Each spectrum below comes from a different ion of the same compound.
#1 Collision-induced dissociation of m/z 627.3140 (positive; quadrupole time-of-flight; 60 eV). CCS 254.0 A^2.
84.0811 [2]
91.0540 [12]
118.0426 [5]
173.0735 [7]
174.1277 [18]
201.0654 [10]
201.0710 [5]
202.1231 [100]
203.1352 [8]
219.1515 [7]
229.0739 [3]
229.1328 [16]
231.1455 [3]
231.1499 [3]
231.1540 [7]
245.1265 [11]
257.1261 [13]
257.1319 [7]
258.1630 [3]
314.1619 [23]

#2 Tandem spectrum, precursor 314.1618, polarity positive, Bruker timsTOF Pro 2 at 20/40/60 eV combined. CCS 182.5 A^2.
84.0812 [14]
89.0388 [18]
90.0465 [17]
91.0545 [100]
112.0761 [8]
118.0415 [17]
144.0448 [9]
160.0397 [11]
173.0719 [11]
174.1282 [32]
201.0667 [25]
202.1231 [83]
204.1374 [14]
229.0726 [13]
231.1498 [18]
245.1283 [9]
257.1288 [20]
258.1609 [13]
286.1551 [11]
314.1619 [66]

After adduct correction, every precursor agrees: 313.1534 from 627.3140 as [2M+H]+, 313.1545 from 314.1618 as [M+H]+.
Question: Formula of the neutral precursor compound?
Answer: C16H19N5O2
Question: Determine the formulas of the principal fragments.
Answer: from the [2M+H]+ precursor, 314.1619 C16H20N5O2+; 229.1328 C14H17N2O+; 202.1231 C13H16NO+; 174.1277 C12H16N+; 91.0540 C7H7+
Question: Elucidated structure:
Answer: O=C(NCc1ccc(C(=O)N2CCCCC2)cc1)c1c[nH]nn1
